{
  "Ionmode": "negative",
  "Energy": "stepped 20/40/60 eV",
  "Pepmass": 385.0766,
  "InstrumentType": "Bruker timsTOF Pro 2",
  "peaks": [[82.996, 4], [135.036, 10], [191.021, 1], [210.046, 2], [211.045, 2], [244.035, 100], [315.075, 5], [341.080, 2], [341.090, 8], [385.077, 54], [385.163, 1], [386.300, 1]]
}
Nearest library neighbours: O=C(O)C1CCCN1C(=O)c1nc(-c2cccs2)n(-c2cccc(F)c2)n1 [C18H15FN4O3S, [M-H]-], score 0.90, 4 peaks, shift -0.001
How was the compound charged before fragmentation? [M-H]-
Q: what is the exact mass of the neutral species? 386.0849
Possible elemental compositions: C18H15FN4O3S (-2.6 ppm), C11H15FN10OS2 (-4.4 ppm), C13H13ClF2N8O2 (+5.4 ppm); 191 CHNOPSFCl formulas within 10 ppm
What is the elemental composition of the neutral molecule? C18H15FN4O3S
Write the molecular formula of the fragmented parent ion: C18H14FN4O3S-
Product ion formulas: 341.090 C17H14FN4OS-, 315.075 C15H12FN4OS-, 244.035 C12H7FN3S-
In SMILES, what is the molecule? n1c(C(=O)N2CCCC2C(=O)O)nn(-c2ccc(F)cc2)c1-c1cccs1
